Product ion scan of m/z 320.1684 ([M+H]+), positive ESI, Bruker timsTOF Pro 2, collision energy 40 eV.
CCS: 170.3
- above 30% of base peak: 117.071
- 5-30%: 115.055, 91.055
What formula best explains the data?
C18H25NO2S
Precursor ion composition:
C18H26NO2S+
Main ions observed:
117.071 C9H9+, 115.055 C9H7+, 91.055 C7H7+
Which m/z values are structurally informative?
91.055 = benzyl/tropylium
Annotation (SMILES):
CC1CCN(C(=O)C(C)S(=O)CC=Cc2ccccc2)CC1
